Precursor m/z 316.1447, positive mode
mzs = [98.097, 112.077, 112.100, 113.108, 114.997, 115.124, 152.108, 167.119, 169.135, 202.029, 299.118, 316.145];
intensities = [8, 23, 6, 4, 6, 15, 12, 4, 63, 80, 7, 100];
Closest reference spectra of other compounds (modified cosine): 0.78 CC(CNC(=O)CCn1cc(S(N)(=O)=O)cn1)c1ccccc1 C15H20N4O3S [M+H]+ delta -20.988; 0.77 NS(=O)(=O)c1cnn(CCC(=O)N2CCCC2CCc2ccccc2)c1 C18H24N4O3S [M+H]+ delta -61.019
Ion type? [M+H]+
Molecular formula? C12H21N5O3S
Note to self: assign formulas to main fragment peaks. 202.029 C6H8N3O3S+, 169.135 C9H17N2O+, 152.108 C9H14NO+, 115.124 C6H15N2+, 112.077 C6H10NO+
Structure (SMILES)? CC1CN(C(=O)CCn2cc(S(N)(=O)=O)cn2)CC(C)N1
Assigned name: 1-[3-(3,5-dimethylpiperazin-1-yl)-3-oxopropyl]-1H-pyrazole-4-sulfonamide
MS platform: Bruker timsTOF Pro 2
Collision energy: stepped 20/40/60 eV
Collision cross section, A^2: 162.1
